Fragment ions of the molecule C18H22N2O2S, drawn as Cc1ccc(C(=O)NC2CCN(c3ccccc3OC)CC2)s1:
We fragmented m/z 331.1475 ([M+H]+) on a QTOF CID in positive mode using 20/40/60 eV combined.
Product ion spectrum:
strong (>30%): 125.006 190.124 331.148
medium (5-30%): 86.097 111.000 120.045 121.053 136.076 138.995 162.092 174.092 208.080 252.080
weak (<5%): 97.011 97.065 127.003 134.061 148.076 175.099 188.107
CCS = 178.0
